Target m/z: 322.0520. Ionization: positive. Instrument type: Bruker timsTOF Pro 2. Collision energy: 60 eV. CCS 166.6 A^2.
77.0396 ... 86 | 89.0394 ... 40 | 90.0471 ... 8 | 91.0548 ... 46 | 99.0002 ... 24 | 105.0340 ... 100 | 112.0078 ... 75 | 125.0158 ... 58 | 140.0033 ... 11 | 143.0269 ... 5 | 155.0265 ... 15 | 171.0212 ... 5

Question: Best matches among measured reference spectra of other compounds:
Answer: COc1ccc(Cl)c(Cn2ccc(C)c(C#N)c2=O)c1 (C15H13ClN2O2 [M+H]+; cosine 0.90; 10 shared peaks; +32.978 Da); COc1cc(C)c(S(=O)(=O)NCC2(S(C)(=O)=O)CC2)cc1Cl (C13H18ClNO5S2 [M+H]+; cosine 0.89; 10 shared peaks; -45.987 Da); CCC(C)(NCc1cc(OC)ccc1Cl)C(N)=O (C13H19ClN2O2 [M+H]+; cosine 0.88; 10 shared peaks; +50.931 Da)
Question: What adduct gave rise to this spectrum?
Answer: [M+H]+
Question: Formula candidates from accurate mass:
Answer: C12H16ClNO5S (+3.0 ppm), C11H11N7OS2 (-6.0 ppm), C16H8ClN5O (+9.3 ppm), C11H13F2N3O2S2 (+9.3 ppm); 79 CHNOPSFCl formulas within 10 ppm
Question: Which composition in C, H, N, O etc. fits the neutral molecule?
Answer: C12H16ClNO5S
Question: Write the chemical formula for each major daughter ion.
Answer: 125.0158 C7H6Cl+, 105.0340 C7H5O+, 91.0548 C7H7+, 89.0394 C7H5+, 77.0396 C6H5+
Question: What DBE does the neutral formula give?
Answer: 5
Question: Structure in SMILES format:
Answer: Cc1cc(OC)c(Cl)cc1S(=O)(=O)N(C)C(C)C(=O)O
